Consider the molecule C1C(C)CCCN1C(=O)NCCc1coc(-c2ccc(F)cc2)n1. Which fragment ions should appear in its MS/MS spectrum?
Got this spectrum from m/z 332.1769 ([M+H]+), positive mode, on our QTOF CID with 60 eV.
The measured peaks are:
83.086:9[C6H11+] 95.030:8[C6H4F+] 98.097:10[C6H12N+] 100.112:16[C6H14N+] 109.045:14[C7H6F+] 115.055:34 121.045:13 122.041:100 123.025:10 133.046:15 135.061:45 162.072:27[C10H9FN+]
CCS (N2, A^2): 178.6
